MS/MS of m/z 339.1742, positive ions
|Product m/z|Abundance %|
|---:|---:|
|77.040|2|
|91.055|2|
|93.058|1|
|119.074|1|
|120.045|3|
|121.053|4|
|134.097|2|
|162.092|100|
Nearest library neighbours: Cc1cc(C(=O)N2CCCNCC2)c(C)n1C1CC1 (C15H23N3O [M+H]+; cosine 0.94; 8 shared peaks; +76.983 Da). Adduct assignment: [M+H]+. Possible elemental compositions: C17H26N2O3S (+1.5 ppm), C22H23FO2 (-3.8 ppm), C17H29ClF2S (+6.7 ppm); 43 CHNOPSFCl formulas within 10 ppm. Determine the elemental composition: C17H26N2O3S. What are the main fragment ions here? 162.092 C10H12NO+; 121.053 C7H7NO+; 120.045 C7H6NO+. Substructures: amide; sulfone. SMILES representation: Cc1cc(C(=O)NC2CCCCC2S(C)(=O)=O)c(C)n1C1CC1. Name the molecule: 1-cyclopropyl-N-[(1R,2R)-2-methanesulfonylcyclohexyl]-2,5-dimethyl-1H-pyrrole-3-carboxamide. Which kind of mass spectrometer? Bruker timsTOF Pro 2. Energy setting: stepped 20/40/60 eV. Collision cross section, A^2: 180.8.
